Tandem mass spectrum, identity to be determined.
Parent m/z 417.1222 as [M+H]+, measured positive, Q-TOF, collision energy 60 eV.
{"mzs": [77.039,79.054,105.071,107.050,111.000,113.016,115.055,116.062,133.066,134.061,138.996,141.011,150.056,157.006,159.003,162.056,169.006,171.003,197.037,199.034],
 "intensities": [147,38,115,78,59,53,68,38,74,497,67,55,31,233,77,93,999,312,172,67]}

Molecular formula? C21H21ClN2O5. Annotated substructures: amide; lactam; benzene ring; aryl chloride. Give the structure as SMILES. C1CCOc2cc(CNC(=O)CCN3C(=O)COc4ccccc43)cc(Cl)c2O1.
